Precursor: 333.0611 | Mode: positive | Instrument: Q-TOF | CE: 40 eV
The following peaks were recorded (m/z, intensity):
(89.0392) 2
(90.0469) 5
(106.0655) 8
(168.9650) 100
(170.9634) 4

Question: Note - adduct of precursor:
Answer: [M+H]+
Question: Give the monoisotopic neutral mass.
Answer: 332.0524
Question: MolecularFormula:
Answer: C16H17BrN2O
Question: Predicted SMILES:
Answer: CN(Cc1ccc(Br)cc1)C(C(N)=O)c1ccccc1
